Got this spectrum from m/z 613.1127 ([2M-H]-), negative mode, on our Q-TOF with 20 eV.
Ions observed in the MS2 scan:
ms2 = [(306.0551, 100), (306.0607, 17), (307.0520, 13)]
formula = C15H14ClNO4
